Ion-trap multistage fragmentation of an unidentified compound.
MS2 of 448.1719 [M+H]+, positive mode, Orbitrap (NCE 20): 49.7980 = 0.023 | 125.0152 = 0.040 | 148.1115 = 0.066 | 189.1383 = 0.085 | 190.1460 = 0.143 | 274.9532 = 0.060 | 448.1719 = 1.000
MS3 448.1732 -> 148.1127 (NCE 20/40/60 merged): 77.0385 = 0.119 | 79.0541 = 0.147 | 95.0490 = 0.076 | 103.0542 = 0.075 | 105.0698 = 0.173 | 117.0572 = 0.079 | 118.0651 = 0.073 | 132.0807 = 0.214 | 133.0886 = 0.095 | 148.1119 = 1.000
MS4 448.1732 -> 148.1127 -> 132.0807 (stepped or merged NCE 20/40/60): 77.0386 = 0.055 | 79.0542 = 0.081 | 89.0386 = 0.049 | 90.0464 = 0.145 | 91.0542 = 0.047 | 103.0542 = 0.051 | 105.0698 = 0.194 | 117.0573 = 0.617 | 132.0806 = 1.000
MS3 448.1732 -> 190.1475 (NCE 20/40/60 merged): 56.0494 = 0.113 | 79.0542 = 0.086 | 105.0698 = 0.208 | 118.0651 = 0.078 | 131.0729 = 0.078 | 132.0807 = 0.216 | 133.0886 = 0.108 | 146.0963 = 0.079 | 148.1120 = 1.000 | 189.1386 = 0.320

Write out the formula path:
C22H30N3O3S2+ -(C12H16N2O3S2)-> C10H14N+ -(CH4)-> C9H10N+
C22H30N3O3S2+ -(C10H12NO3S2)-> C12H18N2+
Formula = C22H29N3O3S2
Smiles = CCC(=O)N1CCc2sc(S(=O)(=O)N3CCN(c4cc(C)ccc4C)CC3)cc2C1
Name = 1-(2-{[4-(2,5-DIMETHYLPHENYL)PIPERAZIN-1-YL]SULFONYL}-4H,5H,6H,7H-THIENO[3,2-C]PYRIDIN-5-YL)PROPAN-1-ONE
